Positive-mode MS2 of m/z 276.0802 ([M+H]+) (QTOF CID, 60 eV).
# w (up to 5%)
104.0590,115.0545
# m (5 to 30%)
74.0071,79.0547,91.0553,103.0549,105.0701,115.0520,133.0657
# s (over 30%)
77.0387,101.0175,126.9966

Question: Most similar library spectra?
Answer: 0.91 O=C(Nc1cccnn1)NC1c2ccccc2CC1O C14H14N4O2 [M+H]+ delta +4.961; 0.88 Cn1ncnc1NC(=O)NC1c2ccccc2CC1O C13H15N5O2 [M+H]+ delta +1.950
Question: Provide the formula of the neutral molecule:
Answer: C13H13N3O2S
Question: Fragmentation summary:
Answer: 133.0657 C9H9O+, 126.9966 C4H3N2OS+, 105.0701 C8H9+, 103.0549 C8H7+, 101.0175 C3H5N2S+, 91.0553 C7H7+, 79.0547 C6H7+, 77.0387 C6H5+
Question: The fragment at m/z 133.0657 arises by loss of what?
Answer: C4H5N3OS
Question: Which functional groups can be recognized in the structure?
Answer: alcohol; urea; benzene ring; thiazole
Question: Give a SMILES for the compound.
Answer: O=C(Nc1nccs1)NC1c2ccccc2CC1O
